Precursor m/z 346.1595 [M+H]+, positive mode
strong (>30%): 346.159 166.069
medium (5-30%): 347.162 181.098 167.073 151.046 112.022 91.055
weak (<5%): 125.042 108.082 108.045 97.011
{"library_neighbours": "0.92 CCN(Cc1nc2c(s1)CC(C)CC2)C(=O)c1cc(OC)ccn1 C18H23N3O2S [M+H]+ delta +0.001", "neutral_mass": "345.1511", "formula": "C18H23N3O2S", "fragments": "181.098 C9H13N2O2+, 166.069 C9H12NS+, 151.046 C8H9NS+, 112.022 C5H6NS+, 108.045 C6H6NO+", "smiles": "C(=O)(c1cccc(=O)n1C)N(CC)Cc1nc2c(s1)CC(C)CC2", "instrument": "Bruker timsTOF Pro 2", "collision_energy": "20/40/60 eV combined", "ccs": "184.9"}
